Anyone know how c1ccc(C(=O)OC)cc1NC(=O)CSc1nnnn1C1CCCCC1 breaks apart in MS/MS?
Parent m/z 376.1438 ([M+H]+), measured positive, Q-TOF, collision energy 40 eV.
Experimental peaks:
BEGIN PEAKS
peak 182.0276 / 100,
peak 150.0012 / 63,
peak 192.0132 / 43,
peak 164.0168 / 38,
peak 152.0167 / 36,
peak 165.0245 / 30,
peak 115.0074 / 25,
peak 136.0220 / 21
END PEAKS
